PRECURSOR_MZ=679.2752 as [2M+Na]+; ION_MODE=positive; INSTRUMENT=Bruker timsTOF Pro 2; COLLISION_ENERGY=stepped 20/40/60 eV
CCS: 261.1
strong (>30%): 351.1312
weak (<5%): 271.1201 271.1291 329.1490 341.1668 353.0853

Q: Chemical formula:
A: C18H20N2O4
Q: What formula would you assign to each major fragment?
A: 351.1312 C18H20N2NaO4+
Q: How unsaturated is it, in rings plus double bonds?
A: 10
Q: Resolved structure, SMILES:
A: C(=O)(NCc1ccco1)C1CC(=O)N(c2ccc(OCC)cc2)C1
Q: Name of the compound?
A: 1-(4-ethoxyphenyl)-N-[(furan-2-yl)methyl]-5-oxopyrrolidine-3-carboxamide
